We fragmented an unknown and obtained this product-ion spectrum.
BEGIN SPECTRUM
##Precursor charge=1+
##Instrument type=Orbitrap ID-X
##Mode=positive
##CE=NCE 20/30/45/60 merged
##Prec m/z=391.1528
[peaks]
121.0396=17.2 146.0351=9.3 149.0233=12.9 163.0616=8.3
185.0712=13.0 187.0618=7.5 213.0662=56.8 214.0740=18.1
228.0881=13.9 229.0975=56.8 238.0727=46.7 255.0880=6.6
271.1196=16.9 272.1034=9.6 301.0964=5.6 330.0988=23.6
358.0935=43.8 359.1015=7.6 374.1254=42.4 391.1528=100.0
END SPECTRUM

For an [M+H]+ ion, the uncharged species has mass 391.1528 - 1.0073 = 390.1455 Da.
68 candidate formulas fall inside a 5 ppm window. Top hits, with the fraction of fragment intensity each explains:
C18H23N4O4P -0.4 ppm, 66%
C16H27Cl2F3N2O +0.7 ppm, 68%
C17H19FN6O4 +0.9 ppm, 88%
C15H21F3N6OS +1.4 ppm, 84%
C20H18N6O3 +3.8 ppm, 89%
On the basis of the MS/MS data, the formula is C20H18N6O3 (+3.8 ppm; 15 rings and double bonds).
Peak-by-peak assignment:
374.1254 C20H16N5O3+, loss of ammonia (H3N)
358.0935 C19H12N5O3+, loss of CH7N
330.0988 C18H12N5O2+, loss of C2H7NO
238.0727 C12H8N5O+, loss of C8H11NO2
121.0396 C6H5N2O+, loss of C14H14N4O2
The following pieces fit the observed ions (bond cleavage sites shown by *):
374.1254 *C(=O)c1cccnc1Nc1nc(-c2ccc(OC)c(OC)c2)cc2nccn12
238.0727 *C(=O)c1cccnc1Nc1nc(*)cc2nccn12
121.0396 *c1ncccc1C(N)=O
To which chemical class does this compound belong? Pyrimidines and pyrimidine derivatives
Hit: BAY 61-3606, C20H18N6O3, COc1ccc(-c2cc3nccn3c(Nc3ncccc3C(N)=O)n2)cc1OC
